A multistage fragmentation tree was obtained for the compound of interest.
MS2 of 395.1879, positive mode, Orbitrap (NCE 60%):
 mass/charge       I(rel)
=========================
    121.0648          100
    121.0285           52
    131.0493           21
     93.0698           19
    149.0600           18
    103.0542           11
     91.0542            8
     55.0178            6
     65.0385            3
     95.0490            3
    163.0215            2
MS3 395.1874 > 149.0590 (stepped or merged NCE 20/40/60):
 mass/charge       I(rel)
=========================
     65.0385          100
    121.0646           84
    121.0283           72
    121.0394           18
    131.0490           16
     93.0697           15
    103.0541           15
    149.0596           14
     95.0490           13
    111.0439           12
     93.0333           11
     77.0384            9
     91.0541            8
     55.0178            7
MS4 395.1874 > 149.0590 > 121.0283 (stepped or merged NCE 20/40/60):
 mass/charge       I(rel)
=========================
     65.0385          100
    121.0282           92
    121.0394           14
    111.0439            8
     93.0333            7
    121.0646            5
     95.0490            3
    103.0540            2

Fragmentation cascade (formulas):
C22H24FN4O2+ -(C13H15FN4)-> C9H9O2+ -(C2H4)-> C7H5O2+
Q: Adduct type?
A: [M+H]+
Q: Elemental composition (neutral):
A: C22H23FN4O2
Q: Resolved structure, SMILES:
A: CCOc1ccccc1C(=O)N1CCN(c2nccn2-c2ccccc2F)CC1
